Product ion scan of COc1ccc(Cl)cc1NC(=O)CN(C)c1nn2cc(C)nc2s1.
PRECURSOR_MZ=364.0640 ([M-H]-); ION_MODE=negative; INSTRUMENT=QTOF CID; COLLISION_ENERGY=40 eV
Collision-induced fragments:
111.003 9
112.011 43
120.045 13 C7H6NO-
127.034 2
132.009 2 C7H2NO2-
140.999 24
165.993 5
167.002 30
167.986 100 C7H3ClNO2-
237.031 5
252.055 6
Ion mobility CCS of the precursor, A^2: 186.4
